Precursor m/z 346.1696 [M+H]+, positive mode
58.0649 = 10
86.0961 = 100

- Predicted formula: C17H23N5OS
- Main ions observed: 86.0961 C5H12N+, 58.0649 C3H8N+
- Functional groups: tertiary amine, benzene ring
- Please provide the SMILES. CCC(Oc1ccccc1)c1nn2c(CN(CC)CC)nnc2s1
- Which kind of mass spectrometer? Orbitrap ID-X
- CE: NCE 60
